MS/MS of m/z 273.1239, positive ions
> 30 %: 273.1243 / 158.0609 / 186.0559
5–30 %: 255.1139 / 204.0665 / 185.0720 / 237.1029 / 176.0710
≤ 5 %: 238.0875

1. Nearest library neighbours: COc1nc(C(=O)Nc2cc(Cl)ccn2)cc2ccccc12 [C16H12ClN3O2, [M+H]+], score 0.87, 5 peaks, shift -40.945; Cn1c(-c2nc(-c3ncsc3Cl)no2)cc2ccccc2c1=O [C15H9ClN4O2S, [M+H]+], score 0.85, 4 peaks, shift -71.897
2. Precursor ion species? [M+H]+
3. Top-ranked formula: C15H16N2O3
4. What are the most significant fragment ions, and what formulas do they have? 255.1139 C15H15N2O2+, 237.1029 C15H13N2O+, 186.0559 C11H8NO2+, 185.0720 C11H9N2O+, 158.0609 C10H8NO+
5. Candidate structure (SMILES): C1C(O)CC1NC(=O)c1ccc2cc(OC)ccc2n1
6. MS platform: Bruker timsTOF Pro 2
7. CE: 20 eV
8. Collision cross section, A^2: 165.4
